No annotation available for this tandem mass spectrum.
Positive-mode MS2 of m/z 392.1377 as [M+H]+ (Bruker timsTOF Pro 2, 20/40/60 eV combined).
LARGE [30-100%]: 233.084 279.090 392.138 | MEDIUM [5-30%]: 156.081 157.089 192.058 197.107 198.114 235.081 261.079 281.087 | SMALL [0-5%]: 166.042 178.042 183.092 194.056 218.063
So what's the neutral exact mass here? 391.1299. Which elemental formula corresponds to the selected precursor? C19H23ClN3O4+. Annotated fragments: 261.079 C14H14ClN2O+, 233.084 C13H14ClN2+, 197.107 C13H13N2+, 183.092 C12H11N2+. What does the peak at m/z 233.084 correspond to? C13H14ClN2+. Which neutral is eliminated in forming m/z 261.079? C5H9NO3. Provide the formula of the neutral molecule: C19H22ClN3O4. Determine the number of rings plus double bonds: 10. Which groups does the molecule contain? carboxylic acid, amide, benzene ring, morpholine, pyrazole, aryl chloride. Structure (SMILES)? Cc1ccc(-n2nc(C)c(CC(=O)N3CCOCC3C(=O)O)c2C)cc1Cl.
